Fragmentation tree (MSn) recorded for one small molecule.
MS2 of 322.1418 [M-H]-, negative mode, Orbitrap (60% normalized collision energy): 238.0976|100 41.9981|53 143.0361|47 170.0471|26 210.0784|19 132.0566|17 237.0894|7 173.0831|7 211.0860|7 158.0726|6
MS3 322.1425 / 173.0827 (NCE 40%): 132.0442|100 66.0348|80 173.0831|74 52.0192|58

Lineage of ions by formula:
C16H16N7O-, minus C7H7N3O gives C9H9N4-
Formula: C16H17N7O
Smiles: O=C1NCCC1n1cc(Nc2nccn3nc(C4CC4)cc23)cn1
